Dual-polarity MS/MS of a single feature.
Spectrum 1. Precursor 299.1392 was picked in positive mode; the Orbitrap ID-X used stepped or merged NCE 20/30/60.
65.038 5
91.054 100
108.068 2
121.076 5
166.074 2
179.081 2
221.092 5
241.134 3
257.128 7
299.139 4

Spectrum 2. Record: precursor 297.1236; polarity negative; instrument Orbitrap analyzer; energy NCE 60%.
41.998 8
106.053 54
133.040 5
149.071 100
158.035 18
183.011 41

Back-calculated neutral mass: 298.1319 from 299.1392 as [M+H]+; 298.1309 from 297.1236 as [M-H]-.
1. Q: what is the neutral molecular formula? C17H18N2O3
2. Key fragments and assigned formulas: from the [M-H]- precursor, 149.071 C8H9N2O-; 133.040 C7H5N2O-; 106.053 C6H6N2-; 41.998 CNO-
3. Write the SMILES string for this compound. CC(=O)Nc1ccc(NC(=O)COCc2ccccc2)cc1
